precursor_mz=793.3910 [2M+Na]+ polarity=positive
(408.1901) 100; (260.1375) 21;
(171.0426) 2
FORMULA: C21H27N3O4
FRAGMENTS: 408.1901 C21H27N3NaO4+; 260.1375 C12H19N3NaO2+
NAME: 4-ethyl-2-{2-[5-(oxan-4-yl)-1,3,4-oxadiazol-2-yl]piperidine-1-carbonyl}phenol
SMILES: CCc1ccc(O)c(C(=O)N2CCCCC2c2nnc(C3CCOCC3)o2)c1
INSTRUMENT: Bruker timsTOF Pro 2
COLLISION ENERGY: 40 eV
CCS: 285.9
